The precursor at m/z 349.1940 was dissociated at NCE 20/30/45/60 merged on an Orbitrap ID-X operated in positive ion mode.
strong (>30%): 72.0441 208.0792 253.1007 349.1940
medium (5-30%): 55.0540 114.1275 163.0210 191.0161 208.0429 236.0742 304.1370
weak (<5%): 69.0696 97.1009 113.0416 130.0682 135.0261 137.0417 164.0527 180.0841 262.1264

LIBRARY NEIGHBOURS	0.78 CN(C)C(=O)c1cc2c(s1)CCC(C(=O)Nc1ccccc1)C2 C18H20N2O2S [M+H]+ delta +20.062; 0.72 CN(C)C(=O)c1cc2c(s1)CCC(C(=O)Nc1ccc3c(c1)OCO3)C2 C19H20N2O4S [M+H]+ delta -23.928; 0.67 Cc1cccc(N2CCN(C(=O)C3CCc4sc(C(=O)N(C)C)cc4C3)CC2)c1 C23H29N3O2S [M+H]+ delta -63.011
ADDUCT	[M+H]+
CANDIDATE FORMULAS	C9H26F2N8O2S (-0.1 ppm), C11H24N8O5 (-0.7 ppm), C19H28N2O2S (-1.2 ppm), C12H28N8S2 (-3.2 ppm), C21H29ClO2 (+3.2 ppm); 19 CHNOPSFCl formulas within 5 ppm
FORMULA	C19H28N2O2S
PRECURSOR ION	C19H29N2O2S+
FRAGMENTS	304.1370 C17H22NO2S+; 253.1007 C12H17N2O2S+; 236.0742 C12H14NO2S+; 208.0792 C11H14NOS+; 163.0210 C9H7OS+; 114.1275 C7H16N+; 72.0441 C3H6NO+; 55.0540 C4H7+
NAME	N5-CYCLOHEPTYL-N2,N2-DIMETHYL-4,5,6,7-TETRAHYDRO-1-BENZOTHIOPHENE-2,5-DICARBOXAMIDE
SMILES	CN(C)C(=O)c1cc2c(s1)CCC(C(=O)NC1CCCCCC1)C2
